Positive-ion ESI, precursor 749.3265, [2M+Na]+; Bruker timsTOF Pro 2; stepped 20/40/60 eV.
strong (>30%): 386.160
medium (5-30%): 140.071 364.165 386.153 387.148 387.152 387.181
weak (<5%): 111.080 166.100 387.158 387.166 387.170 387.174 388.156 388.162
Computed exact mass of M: 363.1695. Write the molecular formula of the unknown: C20H21N5O2. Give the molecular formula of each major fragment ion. 386.160 C20H21N5NaO2+; 140.071 C7H10NO2+. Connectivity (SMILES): c1cccc(C(=O)N2CCC(C(=O)Nc3nnc4cc(C)ccn34)CC2)c1.
